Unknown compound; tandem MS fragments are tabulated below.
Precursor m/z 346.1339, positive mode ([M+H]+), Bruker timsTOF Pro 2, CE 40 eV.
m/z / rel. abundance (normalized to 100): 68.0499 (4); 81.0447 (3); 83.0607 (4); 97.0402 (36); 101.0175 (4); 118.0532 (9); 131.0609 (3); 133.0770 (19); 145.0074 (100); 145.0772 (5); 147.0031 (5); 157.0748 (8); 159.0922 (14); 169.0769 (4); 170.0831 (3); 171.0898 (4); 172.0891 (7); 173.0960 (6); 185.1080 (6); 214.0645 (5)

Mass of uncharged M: 345.1259
Best-matching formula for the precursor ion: C16H20N5O2S+
Assigned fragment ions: 214.0645 C8H12N3O2S+; 185.1080 C12H13N2+; 172.0891 C7H14N3S+; 159.0922 C10H11N2+; 145.0772 C9H9N2+; 145.0074 C4H5N2O2S+; 133.0770 C8H9N2+; 118.0532 C7H6N2+
Peak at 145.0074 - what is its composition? C4H5N2O2S+
Going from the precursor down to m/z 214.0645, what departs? C8H8N2
Candidate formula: C16H19N5O2S
Rings/DBs: 10
List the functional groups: aniline nitrogen, nitrile, sulfonamide, benzene ring, pyrrolidine, pyrazole
Please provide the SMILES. c1(N(C)C2CCN(S(=O)(=O)c3ccnn3C)C2)cccc(C#N)c1
